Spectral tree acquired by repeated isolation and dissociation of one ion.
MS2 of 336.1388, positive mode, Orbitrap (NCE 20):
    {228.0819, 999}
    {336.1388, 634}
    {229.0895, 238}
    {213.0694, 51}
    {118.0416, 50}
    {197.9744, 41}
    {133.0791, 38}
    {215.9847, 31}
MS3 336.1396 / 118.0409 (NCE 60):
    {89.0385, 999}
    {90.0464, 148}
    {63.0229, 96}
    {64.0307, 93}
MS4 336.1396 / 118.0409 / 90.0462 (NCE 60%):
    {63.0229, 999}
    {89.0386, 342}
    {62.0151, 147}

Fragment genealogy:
C21H19FNO2+, minus C13H13FNO gives C8H6O+, minus CO gives C7H6+
{"adduct": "[M+H]+", "formula": "C21H18FNO2", "smiles": "Cc1cccc(OCc2ccc(C(=O)Nc3ccc(F)cc3)cc2)c1"}
